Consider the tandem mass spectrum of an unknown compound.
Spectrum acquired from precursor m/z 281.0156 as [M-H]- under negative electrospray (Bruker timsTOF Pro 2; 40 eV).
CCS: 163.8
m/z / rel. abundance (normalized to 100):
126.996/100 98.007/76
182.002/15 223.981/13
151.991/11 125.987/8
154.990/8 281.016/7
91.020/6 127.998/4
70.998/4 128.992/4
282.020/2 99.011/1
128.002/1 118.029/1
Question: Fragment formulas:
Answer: 182.002 C8H5ClNO2-; 151.991 C7H3ClNO-; 126.996 C6H4ClO-; 125.987 C6H3ClO-; 98.007 C4H4NS-
Question: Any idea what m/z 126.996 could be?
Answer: C6H4ClO-
Question: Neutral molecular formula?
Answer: C12H11ClN2O2S
Question: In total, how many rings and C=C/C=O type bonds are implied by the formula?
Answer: 8
Question: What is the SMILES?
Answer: Cc1csc(CNC(=O)c2cc(Cl)ccc2O)n1
